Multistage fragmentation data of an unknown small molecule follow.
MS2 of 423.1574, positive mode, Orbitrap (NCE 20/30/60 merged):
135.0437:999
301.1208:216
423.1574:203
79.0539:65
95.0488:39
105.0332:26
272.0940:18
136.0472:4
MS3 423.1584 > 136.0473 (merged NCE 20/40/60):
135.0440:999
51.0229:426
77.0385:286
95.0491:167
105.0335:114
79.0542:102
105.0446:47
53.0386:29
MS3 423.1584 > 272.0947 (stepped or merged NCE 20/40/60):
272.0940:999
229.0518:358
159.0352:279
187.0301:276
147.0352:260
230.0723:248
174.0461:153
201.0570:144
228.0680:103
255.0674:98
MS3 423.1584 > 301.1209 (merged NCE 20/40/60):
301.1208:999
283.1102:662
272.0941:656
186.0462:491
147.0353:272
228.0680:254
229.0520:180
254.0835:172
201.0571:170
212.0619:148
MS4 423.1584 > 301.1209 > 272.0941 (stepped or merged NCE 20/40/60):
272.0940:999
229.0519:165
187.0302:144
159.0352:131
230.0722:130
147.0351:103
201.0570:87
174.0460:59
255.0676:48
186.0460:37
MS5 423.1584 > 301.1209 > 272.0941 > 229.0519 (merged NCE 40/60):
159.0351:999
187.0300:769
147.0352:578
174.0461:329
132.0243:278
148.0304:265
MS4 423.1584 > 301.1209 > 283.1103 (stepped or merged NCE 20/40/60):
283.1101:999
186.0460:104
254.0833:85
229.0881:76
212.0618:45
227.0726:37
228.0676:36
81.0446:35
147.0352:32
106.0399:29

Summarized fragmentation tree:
C21H20FN6O3+ -(C8H9NO2)-> C13H11FN5O+
C21H20FN6O3+ -(C7H6O2)-> C14H14FN6O+ -(CH3N)-> C13H11FN5O+ -(C2H5N)-> C11H6FN4O+
C21H20FN6O3+ -(C7H6O2)-> C14H14FN6O+ -(H2O)-> C14H12FN6+
Which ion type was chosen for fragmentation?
[M+H]+
Based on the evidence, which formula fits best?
C21H19FN6O3
Deduced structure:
OCCNc1nc(NCc2ccc3c(c2)OCO3)nc2c1cnn2-c1ccc(F)cc1
